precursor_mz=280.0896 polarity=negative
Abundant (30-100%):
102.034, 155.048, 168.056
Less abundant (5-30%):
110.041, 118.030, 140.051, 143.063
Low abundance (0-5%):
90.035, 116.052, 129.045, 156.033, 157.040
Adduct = [M-H]-
Candidate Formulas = C18H16ClN (-0.9 ppm), C16H12FN3O (+1.6 ppm), C11H15N5O2S (+7.9 ppm), C11H18F2NO3P (-8.4 ppm); 25 CHNOPSFCl formulas within 10 ppm
Formula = C16H12FN3O
Smiles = O=C(Nc1ccccc1F)c1cc(-c2ccccc2)[nH]n1
Name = N-(2-fluorophenyl)-5-phenyl-1H-pyrazole-3-carboxamide
Instrument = Bruker timsTOF Pro 2
Collision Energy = 60 eV
Ccs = 165.5
